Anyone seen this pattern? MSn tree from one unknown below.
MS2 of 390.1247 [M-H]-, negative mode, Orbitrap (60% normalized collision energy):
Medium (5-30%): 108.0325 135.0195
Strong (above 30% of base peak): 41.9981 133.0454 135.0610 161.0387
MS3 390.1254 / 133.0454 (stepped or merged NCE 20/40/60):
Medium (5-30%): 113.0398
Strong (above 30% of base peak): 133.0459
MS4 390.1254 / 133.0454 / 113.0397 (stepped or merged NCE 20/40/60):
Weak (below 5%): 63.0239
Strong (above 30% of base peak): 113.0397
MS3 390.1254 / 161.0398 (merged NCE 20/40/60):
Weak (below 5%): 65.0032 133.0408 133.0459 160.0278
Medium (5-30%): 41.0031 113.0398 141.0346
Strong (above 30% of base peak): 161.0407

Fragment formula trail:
C22H17FN3O3-, minus C13H11N3O3 gives C9H6F-, minus FH gives C9H5-
FORMULA	C22H18FN3O3
SMILES	NC(=O)c1cccc(Oc2ccc(NC(=O)C3CC3c3ccc(F)cc3)cn2)c1
NAME	3-({5-[(1R,2R)-2-(4-fluorophenyl)cyclopropaneamido]pyridin-2-yl}oxy)benzamide
